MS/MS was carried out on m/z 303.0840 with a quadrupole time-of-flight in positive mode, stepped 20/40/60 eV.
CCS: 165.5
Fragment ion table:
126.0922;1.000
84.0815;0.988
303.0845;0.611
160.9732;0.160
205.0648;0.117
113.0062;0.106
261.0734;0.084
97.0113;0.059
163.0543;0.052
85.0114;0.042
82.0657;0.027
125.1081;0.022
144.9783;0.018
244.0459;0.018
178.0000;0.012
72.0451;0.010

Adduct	[M+H]+
Fragments	261.0734 C10H17N2O2S2+; 205.0648 C7H13N2O3S+; 160.9732 C5H5O2S2+; 126.0922 C7H12NO+; 84.0815 C5H10N+
Diagnostic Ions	84.0815 = tetrahydropyridinium (piperidine type)
Formula	C12H18N2O3S2
Rdbe	5
Groups	amide; sulfonamide; piperidine; thiophene
Smiles	CC(=O)N1CCC(NS(=O)(=O)c2ccc(C)s2)CC1
